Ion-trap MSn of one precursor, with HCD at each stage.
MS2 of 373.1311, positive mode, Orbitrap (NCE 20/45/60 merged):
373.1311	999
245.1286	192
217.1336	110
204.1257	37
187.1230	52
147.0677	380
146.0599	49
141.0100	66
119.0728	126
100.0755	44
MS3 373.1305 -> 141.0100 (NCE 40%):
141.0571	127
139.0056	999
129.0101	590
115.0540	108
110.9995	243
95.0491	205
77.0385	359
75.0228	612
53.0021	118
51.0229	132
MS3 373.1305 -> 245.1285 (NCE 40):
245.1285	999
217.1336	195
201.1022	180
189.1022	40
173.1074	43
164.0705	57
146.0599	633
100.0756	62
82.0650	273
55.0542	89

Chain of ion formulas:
C20H22ClN2O3+ -(C13H16N2O2)-> C7H6ClO+
C20H22ClN2O3+ -(C6H5ClO)-> C14H17N2O2+
1. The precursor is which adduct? [M+H]+
2. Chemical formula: C20H21ClN2O3
3. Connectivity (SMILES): Cc1ccc(NC(=O)COc2ccc(Cl)cc2)cc1N1CCCCC1=O
